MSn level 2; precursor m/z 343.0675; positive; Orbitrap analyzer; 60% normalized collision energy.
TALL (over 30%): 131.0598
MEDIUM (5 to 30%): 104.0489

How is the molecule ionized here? [M+H]+. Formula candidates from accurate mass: C16H14N4OS2 (-2.0 ppm), C17H17Cl2FO2 (+3.7 ppm), C14H5F3N8 (+3.8 ppm); 63 CHNOPSFCl formulas within 5 ppm. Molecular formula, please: C16H14N4OS2. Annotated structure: Cc1cc2c(=O)n(C)c(SCc3nc4ccccc4[nH]3)nc2s1.
